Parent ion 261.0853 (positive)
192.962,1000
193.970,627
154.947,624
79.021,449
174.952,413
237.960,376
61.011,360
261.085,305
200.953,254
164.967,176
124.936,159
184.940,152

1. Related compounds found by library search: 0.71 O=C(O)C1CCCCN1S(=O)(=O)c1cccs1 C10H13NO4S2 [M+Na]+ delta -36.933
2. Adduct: [M+Na]+
3. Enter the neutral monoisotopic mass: 238.0954
4. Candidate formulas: C11H14N2O4 (+3.0 ppm), C9H19O5P (-3.9 ppm), C9H16F2N2OS (+3.9 ppm), C10H19ClO4 (-4.7 ppm); 8 CHNOPSFCl formulas within 5 ppm
5. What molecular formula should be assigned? C11H14N2O4
6. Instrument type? Orbitrap ID-X
7. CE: merged NCE 20/30/60
